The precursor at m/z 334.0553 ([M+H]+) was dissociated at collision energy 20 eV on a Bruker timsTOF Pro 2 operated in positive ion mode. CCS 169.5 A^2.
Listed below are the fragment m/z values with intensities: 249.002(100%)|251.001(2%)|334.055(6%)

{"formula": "C15H16BrN3O", "smiles": "N#Cc1ccc(N2CCCC2C(=O)NC2CC2)c(Br)c1"}
